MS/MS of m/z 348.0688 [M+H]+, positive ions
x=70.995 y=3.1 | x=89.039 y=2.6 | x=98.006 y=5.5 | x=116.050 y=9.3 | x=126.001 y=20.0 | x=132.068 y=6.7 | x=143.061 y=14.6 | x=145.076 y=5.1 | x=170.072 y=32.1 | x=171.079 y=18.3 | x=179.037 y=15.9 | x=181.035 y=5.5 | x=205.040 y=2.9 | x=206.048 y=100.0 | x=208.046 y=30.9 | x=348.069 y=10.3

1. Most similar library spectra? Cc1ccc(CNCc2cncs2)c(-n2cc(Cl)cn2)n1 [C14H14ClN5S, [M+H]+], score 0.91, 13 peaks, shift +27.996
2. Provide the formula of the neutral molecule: C15H14ClN5OS
3. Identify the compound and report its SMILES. Clc1cnn(-c2nc(C)ccc2CNC(=O)c2scnc2C)c1
4. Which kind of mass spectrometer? Bruker timsTOF Pro 2
5. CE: 20/40/60 eV combined
6. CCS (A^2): 180.6
